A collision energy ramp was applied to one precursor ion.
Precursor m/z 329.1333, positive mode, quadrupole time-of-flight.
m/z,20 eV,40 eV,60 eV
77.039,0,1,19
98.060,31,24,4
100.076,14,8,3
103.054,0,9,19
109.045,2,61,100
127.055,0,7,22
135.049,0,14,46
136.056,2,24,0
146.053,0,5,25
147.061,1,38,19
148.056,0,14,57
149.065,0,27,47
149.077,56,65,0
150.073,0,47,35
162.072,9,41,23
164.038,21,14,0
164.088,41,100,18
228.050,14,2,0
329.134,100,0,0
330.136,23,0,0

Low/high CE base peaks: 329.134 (C15H22FN2O3S+) / 109.045 (C7H6F+).
ADDUCT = [M+H]+
FRAGMENTS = 228.050 C10H11FNO2S+, 164.088 C10H11FN+, 164.038 C5H10NO3S+, 162.072 C10H9FN+, 149.077 C10H10F+, 148.056 C9H7FN+, 147.061 C10H8F+, 146.053 C10H7F+
FORMULA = C15H21FN2O3S
SMILES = CC1CN(S(=O)(=O)N2CCc3ccc(F)cc3C2C)CCO1
